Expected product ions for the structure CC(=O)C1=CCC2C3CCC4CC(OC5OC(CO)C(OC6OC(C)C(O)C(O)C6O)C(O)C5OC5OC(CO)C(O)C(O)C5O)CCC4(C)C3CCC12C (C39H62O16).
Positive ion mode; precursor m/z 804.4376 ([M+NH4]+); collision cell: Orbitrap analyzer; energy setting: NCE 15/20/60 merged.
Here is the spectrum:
57.033 (7, C3H5O+), 69.033 (4, C4H5O+), 71.049 (38, C4H7O+), 75.044 (4, C3H7O2+), 83.049 (10, C5H7O+), 85.028 (57, C4H5O2+), 97.028 (8, C5H5O2+), 111.044 (5, C6H7O2+), 127.039 (8, C6H7O3+), 129.054 (66, C6H9O3+), 145.049 (12, C6H9O4+), 147.065 (47, C6H11O4+), 163.060 (9, C6H11O5+), 165.076 (5, C6H13O5+), 255.087 (12, C12H15O6+), 273.097 (33, C12H17O7+), 299.237 (16, C21H31O+), 309.118 (100, C12H21O9+), 317.248 (75, C21H33O2+), 325.113 (7, C12H21O10+)
